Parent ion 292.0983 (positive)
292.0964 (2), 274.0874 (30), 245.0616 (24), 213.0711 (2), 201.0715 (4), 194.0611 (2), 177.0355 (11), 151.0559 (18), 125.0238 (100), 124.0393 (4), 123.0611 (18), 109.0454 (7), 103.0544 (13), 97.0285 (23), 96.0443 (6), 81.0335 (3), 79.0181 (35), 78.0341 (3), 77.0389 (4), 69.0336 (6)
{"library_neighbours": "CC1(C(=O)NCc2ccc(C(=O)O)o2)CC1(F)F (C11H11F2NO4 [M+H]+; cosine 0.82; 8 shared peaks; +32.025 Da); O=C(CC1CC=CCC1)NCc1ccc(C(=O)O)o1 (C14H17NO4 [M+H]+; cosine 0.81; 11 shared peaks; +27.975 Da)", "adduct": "[M+H]+", "formula": "C15H14FNO4", "fragments": "274.0874 C15H13FNO3+, 151.0559 C9H8FO+, 125.0238 C6H5O3+, 123.0611 C8H8F+, 109.0454 C7H6F+, 103.0544 C8H7+, 97.0285 C5H5O2+, 79.0181 C5H3O+", "smiles": "O=C(CCc1cccc(F)c1)NCc1ccc(C(=O)O)o1", "instrument": "Bruker timsTOF Pro 2", "collision_energy": "stepped 20/40/60 eV", "ccs": "163.1"}
